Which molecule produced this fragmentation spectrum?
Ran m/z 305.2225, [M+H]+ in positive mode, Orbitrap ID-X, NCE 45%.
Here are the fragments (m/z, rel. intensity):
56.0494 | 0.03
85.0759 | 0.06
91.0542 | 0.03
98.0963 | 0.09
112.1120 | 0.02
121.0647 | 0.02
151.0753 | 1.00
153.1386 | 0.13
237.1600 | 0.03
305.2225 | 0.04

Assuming [M+H]+, what neutral mass results? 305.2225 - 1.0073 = 304.2152 Da.
Got 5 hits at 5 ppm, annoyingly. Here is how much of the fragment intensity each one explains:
C18H28N2O2 +0.5 ppm, 100%
C11H28N8S -1.8 ppm, 25%
C13H29ClN6 +3.3 ppm, 23%
m/z 121.0647 fits C18H28N2O2 (as C8H9O+) and rules out C11H28N8S.
Formula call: C18H28N2O2 | +0.5 ppm | RDBE 6
Assigned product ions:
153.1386 C9H17N2+, loss of C9H12O2
151.0753 C9H11O2+, loss of C9H18N2
98.0963 C6H12N+, loss of C12H17NO2
85.0759 C4H9N2+, loss of C14H20O2
Annotation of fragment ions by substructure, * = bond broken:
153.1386 *N1CCN(C2CCCC2)CC1
151.0753 *Cc1cc(OC)cc(OC)c1
85.0759 *N1CCN(*)CC1
ID: COc1cc(CN2CCN(C3CCCC3)CC2)cc(OC)c1  FORMULA: C18H28N2O2
Caveat: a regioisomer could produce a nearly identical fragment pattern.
